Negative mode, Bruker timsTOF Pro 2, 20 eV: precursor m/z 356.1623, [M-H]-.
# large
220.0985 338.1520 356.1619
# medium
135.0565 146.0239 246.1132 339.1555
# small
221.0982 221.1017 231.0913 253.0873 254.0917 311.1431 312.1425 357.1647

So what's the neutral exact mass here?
357.1689
Q: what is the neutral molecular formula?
C19H23N3O4
Elemental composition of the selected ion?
C19H22N3O4-
Compound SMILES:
O=C(NC1CC(O)C1n1cccn1)c1ccc(OC2CCOCC2)cc1
Name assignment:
N-[(1S,2R,3R)-3-hydroxy-2-(1H-pyrazol-1-yl)cyclobutyl]-4-(oxan-4-yloxy)benzamide
